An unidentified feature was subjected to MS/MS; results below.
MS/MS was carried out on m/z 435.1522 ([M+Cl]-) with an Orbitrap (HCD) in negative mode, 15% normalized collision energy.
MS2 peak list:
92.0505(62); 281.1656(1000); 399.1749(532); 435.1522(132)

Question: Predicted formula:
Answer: C22H28N2O3S
Question: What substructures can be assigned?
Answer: sulfone; urea; benzene ring
Question: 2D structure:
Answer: CC(C)(C)c1ccc(CN(C(=O)Nc2ccccc2)C2CCS(=O)(=O)C2)cc1
Question: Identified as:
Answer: 1-(4-tert-butylbenzyl)-1-(1,1-dioxidotetrahydrothiophen-3-yl)-3-phenylurea
